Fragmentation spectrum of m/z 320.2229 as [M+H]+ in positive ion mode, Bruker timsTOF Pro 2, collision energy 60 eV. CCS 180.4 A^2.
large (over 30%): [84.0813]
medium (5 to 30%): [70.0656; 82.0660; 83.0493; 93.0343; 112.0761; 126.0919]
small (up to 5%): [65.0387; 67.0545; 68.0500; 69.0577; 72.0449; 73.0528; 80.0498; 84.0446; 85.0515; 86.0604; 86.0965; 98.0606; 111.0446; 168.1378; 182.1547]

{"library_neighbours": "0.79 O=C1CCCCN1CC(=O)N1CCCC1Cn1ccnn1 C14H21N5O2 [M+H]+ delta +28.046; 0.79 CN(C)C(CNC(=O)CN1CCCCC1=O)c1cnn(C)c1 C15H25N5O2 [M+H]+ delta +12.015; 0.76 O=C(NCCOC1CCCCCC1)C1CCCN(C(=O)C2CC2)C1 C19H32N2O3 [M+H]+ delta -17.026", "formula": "C19H29NO3", "diagnostic_ions": "84.0813 = tetrahydropyridinium (piperidine type)", "smiles": "CCOc1ccccc1OC1CCN(C(=O)CC(C)(C)C)CC1"}
